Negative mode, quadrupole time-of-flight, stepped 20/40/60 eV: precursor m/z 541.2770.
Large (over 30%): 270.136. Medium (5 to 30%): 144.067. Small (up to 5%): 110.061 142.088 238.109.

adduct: [2M-H]-
formula: C13H21NO5
precursor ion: C26H41N2O10-
fragments: 270.136 C13H20NO5-, 238.109 C12H16NO4-, 144.067 C6H10NO3-, 142.088 C7H12NO2-
groups: carboxylic acid; amide; alcohol; methoxy; piperidine
smiles: C(=O)(CC1(OC)CCC1)N1CCC(O)(C(=O)O)CC1
name: 4-hydroxy-1-[2-(1-methoxycyclobutyl)acetyl]piperidine-4-carboxylic acid
